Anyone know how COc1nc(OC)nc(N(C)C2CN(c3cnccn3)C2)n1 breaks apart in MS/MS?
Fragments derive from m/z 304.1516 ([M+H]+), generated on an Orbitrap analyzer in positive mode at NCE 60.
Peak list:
M/Z	INTENSITY (%)	annotation
42.0337	7.8	C2H4N+
56.0492	32.7	C3H6N+
57.0444	9.4
71.0600	14.3
72.0440	13.1
80.0490	11.5
81.0444	11.6	C4H5N2+
83.0236	11.0
97.0393	23.9
107.0600	59.5	C6H7N2+
110.0709	7.7	C5H8N3+
133.0631	12.9	C7H7N3+
134.0710	100.0	C7H8N3+
135.0548	10.3
153.0697	6.6
156.0764	29.6
171.0871	7.7	C6H11N4O2+
181.0708	11.1
195.0874	20.3	C8H11N4O2+
197.1028	13.7	C8H13N4O2+
